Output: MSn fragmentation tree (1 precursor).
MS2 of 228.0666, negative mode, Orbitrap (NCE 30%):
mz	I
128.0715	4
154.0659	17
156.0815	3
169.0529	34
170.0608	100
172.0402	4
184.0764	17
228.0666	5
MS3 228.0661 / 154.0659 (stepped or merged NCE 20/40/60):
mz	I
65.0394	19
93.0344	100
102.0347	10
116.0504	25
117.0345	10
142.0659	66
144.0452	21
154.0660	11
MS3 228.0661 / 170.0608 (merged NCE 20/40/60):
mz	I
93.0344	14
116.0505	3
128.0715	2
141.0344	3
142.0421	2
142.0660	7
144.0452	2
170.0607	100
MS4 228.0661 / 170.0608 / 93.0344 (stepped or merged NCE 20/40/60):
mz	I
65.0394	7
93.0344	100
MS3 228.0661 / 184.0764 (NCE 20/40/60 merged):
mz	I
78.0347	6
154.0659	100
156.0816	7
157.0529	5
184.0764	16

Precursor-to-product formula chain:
C13H10NO3-, minus C2H2O3 gives C11H8N-
C13H10NO3-, minus C2H2O2 gives C11H8NO-, minus C5H3N gives C6H5O-
C13H10NO3-, minus CO2 gives C12H10NO-
1. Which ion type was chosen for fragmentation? [M-H]-
2. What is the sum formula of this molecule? C13H11NO3
3. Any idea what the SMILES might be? c1c(C(=O)O)cncc1-c1ccc(OC)cc1
